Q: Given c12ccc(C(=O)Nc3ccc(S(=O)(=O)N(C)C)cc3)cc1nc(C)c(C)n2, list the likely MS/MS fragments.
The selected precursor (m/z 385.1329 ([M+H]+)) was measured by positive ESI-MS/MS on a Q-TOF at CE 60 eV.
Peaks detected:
dominant | 157.076 185.071
intermediate | 142.053 130.065 166.065
minor | 276.112 248.118 194.060 156.069 117.045 247.110 103.055 116.050
